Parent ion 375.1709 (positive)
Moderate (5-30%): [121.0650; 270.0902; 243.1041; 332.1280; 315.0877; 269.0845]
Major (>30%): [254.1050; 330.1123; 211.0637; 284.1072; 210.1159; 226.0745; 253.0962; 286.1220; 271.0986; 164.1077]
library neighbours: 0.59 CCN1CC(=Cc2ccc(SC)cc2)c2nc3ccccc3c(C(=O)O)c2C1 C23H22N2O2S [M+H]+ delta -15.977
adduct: [M+H]+
candidate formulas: C23H22N2O3 (+1.6 ppm), C15H33Cl2N2O2P (-5.5 ppm), C18H28F2N2S2 (-6.9 ppm); 93 CHNOPSFCl formulas within 10 ppm
formula: C23H22N2O3
fragments: 330.1123 C21H16NO3+, 284.1072 C20H14NO+, 254.1050 C15H14N2O2+, 211.0637 C13H9NO2+, 210.1159 C14H14N2+
rdbe: 14
smiles: CCN1CC(=Cc2cccc(OC)c2)c2nc3ccccc3c(C(=O)O)c2C1
instrument: Bruker timsTOF Pro 2
collision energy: 40 eV
ccs: 196.3
